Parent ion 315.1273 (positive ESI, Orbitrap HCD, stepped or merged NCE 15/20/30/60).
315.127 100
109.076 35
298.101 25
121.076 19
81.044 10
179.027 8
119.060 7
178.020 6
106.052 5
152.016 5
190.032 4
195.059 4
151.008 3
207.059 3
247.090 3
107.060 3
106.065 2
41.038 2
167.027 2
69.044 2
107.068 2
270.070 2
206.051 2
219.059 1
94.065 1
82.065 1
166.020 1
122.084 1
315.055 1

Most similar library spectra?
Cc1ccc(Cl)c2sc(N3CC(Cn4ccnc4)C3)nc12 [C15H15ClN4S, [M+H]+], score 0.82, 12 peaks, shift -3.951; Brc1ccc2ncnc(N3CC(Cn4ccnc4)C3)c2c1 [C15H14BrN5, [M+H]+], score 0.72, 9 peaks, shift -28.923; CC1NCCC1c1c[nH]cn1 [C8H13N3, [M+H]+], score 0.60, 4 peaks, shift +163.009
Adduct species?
[M+H]+
Molecular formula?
C16H18N4OS
What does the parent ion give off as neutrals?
H3N (ammonia) to 298.101
SMILES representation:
CCOc1ccc2nc(N3CC(Cn4ccnc4)C3)sc2c1
